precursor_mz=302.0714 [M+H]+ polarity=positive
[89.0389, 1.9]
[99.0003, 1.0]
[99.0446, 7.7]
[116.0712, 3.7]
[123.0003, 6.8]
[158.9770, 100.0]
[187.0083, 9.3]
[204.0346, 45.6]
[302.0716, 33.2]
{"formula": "C14H17Cl2NO2", "fragments": "204.0346 C9H12Cl2N+; 187.0083 C9H9Cl2+; 158.9770 C7H5Cl2+; 123.0003 C7H4Cl+; 116.0712 C5H10NO2+; 99.0446 C5H7O2+", "groups": "amide; benzene ring; aryl chloride", "smiles": "C(c1c(Cl)cccc1Cl)C(C)NC(=O)C1CCOC1", "name": "N-[1-(2,6-dichlorophenyl)propan-2-yl]oxolane-3-carboxamide", "instrument": "Bruker timsTOF Pro 2", "collision_energy": "20/40/60 eV combined", "ccs": "159.9"}
